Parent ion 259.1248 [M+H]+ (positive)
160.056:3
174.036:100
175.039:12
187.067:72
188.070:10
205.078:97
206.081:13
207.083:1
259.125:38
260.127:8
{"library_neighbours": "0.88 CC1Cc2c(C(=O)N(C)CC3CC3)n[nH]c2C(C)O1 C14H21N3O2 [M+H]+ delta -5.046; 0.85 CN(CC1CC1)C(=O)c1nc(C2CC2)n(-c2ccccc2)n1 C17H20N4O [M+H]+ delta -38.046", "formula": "C15H15FN2O", "precursor_ion": "C15H16FN2O+", "smiles": "C(=O)(c1cc(F)cc2cccnc12)N(C)CC1CC1", "instrument": "Bruker timsTOF Pro 2", "collision_energy": "20 eV", "ccs": "155.6"}
